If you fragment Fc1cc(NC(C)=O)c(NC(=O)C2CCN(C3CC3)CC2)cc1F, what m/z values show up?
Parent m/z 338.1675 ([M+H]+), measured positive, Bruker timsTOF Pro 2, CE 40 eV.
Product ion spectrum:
'152.1075': 100, '124.1124': 43, '134.0966': 12, '96.0811': 9, '82.0656': 6
'80.0499': 5, '122.0969': 5, '119.0730': 4, '94.0653': 4, '84.0811': 3
'106.0656': 3, '132.0806': 3, '118.0654': 3, '70.0656': 3, '79.0545': 3
'221.0888': 3, '124.0759': 2, '117.0704': 2, '108.0815': 2
CCS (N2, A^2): 179.9
